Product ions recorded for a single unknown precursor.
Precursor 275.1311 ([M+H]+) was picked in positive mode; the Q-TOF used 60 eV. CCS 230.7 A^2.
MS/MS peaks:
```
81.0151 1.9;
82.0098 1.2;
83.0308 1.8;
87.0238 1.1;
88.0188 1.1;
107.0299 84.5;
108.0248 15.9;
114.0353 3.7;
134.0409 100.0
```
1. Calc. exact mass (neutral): 274.1230
2. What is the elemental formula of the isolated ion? C14H16FN4O+
3. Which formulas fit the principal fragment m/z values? 134.0409 C8H5FN+; 107.0299 C7H4F+
4. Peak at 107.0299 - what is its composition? C7H4F+
5. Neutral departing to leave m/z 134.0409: C6H11N3O
6. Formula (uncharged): C14H15FN4O
7. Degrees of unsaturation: 9
8. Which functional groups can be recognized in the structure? nitrile, benzene ring, aryl fluoride
9. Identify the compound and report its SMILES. c1(=O)n(Cc2ccc(F)c(C#N)c2)cnn1C(C)(C)C
